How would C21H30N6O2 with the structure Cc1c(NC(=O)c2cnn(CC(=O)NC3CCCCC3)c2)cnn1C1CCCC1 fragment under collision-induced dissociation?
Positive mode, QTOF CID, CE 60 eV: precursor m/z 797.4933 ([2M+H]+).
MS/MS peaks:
m/z:
399.2509,331.1881,249.1107,317.1717,152.0452,234.1238
I(rel):
100,58,30,9,2,2
ion:
C21H31N6O2+,C16H23N6O2+,C10H13N6O2+,C15H21N6O2+,C6H6N3O2+,C12H16N3O2+
Collision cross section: 290.8
